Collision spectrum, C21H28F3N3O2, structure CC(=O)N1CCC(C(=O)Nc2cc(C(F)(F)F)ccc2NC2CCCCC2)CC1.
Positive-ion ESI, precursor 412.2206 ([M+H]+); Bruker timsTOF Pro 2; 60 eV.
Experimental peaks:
m/z (Th);relative abundance [%]
72.045;2.8
84.081;82.1
94.065;8.5
112.076;100.0
126.092;14.6
157.058;18.0
168.050;4.5
207.074;2.6
